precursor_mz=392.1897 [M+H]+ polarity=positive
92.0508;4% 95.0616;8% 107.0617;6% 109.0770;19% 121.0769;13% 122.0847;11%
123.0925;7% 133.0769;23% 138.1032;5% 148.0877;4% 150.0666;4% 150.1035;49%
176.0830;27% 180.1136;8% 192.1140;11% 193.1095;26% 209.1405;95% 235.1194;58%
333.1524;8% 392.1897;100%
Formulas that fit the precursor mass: C20H27FN3O2P (-0.2 ppm), C19H23F2N5O2 (+1.1 ppm), C20H32Cl2FNO (-5.3 ppm), C16H33ClF2NO3P (-7.8 ppm); 76 CHNOPSFCl formulas within 10 ppm
Which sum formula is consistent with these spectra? C19H23F2N5O2
Looking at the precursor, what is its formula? C19H24F2N5O2+
What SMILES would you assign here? c1(F)ccc(F)cc1CCNC(=O)N1CC(NC(C)=O)C(c2ccnn2C)C1
Give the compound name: (3S,4R)-N-[2-(2,5-difluorophenyl)ethyl]-3-acetamido-4-(1-methyl-1H-pyrazol-5-yl)pyrrolidine-1-carboxamide
Instrument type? Bruker timsTOF Pro 2
CE: stepped 20/40/60 eV
CCS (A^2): 188.2
